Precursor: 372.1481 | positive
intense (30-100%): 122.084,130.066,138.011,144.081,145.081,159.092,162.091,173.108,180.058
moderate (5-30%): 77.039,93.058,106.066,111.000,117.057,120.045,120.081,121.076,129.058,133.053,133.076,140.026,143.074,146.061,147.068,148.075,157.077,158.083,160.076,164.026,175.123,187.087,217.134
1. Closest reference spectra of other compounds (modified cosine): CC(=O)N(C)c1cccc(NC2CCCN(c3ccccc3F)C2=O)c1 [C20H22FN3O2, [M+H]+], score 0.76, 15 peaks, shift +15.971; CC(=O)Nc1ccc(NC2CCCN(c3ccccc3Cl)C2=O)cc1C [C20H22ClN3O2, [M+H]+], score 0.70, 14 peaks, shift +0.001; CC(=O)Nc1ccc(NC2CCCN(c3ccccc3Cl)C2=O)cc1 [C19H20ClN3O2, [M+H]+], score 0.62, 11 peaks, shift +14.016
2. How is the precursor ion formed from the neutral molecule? [M+H]+
3. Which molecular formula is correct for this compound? C20H22ClN3O2
4. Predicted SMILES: CC(=O)N(C)c1cccc(NC2CCCN(c3ccccc3Cl)C2=O)c1
5. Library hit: N-(3-{[1-(2-chlorophenyl)-2-oxopiperidin-3-yl]amino}phenyl)-N-methylacetamide
6. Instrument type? Bruker timsTOF Pro 2
7. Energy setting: 60 eV
8. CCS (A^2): 183.6
